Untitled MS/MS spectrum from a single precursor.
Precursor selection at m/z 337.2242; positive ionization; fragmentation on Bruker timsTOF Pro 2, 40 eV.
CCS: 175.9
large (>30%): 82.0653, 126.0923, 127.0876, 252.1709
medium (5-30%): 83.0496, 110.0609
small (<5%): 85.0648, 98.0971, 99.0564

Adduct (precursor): [M+H]+. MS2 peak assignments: 252.1709 C13H22N3O2+; 127.0876 C6H11N2O+; 126.0923 C7H12NO+; 110.0609 C6H8NO+; 83.0496 C5H7O+; 82.0653 C5H8N+. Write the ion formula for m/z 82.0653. C5H8N+. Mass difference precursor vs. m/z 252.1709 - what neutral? C4H7NO. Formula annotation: C17H28N4O3. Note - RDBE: 6. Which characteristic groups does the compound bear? amide, primary amine, piperidine. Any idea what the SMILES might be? CCC(N)C(=O)N1CCC(Cc2nc(C3CCOCC3)no2)CC1.
